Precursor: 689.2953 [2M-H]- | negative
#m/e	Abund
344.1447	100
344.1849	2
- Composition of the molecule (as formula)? C18H23N3O2S
- Which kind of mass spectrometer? Bruker timsTOF Pro 2
- Energy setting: 20 eV
